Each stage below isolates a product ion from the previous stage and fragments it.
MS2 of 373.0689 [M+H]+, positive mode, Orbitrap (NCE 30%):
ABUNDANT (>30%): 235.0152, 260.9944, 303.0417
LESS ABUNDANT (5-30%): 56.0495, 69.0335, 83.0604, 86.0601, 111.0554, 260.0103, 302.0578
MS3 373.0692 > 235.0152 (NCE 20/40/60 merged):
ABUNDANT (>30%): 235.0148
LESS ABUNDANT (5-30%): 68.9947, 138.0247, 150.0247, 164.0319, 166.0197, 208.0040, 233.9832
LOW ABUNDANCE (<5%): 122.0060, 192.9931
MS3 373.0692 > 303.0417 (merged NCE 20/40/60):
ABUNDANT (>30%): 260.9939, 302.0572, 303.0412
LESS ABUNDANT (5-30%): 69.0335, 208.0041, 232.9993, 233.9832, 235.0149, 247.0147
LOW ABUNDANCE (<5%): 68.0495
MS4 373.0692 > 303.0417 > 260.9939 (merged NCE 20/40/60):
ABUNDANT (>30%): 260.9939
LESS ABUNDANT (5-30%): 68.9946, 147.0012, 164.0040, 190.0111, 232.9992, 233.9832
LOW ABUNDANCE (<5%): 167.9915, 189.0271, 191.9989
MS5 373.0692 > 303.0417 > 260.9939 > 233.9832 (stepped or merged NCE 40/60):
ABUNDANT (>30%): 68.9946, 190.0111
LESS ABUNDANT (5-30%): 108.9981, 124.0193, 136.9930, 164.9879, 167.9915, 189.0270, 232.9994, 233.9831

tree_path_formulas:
C13H12F3N6O2S+ -(C5H6N4O)-> C8H6F3N2OS+
C13H12F3N6O2S+ -(CH2N4)-> C12H10F3N2O2S+ -(C3H6)-> C9H4F3N2O2S+ -(CHN)-> C8H3F3NO2S+
{"formula": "C13H11F3N6O2S", "smiles": "O=C(CCCn1cnnn1)Nc1nc2ccc(OC(F)(F)F)cc2s1"}
